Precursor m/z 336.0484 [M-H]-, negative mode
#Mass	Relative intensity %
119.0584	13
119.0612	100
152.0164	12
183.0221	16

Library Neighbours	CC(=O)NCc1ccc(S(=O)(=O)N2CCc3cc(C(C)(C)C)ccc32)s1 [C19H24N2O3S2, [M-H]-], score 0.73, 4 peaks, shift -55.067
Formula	C14H15N3O3S2
Precursor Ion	C14H14N3O3S2-
Smiles	CC(=O)NCc1ccc(S(=O)(=O)N2CCc3cnccc32)s1
Name	N-[(5-{1H,2H,3H-pyrrolo[3,2-c]pyridine-1-sulfonyl}thiophen-2-yl)methyl]acetamide
Instrument	Bruker timsTOF Pro 2
Collision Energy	20 eV
Ccs	172.2
